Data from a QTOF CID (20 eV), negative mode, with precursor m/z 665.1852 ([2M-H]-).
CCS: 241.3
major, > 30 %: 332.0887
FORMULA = C13H17F2N3O3S
RDBE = 6
